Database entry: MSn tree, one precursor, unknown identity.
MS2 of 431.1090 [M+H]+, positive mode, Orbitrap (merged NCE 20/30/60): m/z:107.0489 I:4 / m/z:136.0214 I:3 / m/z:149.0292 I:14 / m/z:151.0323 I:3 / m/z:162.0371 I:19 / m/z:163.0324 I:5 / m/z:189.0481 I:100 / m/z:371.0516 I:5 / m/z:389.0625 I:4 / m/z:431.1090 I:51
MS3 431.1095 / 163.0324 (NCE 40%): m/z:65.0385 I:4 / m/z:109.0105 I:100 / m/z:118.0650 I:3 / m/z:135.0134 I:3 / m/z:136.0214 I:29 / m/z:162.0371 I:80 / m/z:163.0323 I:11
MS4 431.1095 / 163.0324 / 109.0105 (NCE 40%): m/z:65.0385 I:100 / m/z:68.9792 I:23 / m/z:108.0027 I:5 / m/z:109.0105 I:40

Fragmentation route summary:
C21H23N2O4S2+, minus C13H16O4S gives C8H7N2S+, minus C2H2N2 gives C6H5S+
formula: C21H22N2O4S2
smiles: CC(C)S(=O)(=O)c1ccc(CC(=O)OC2CN(c3nc4ccccc4s3)C2)cc1
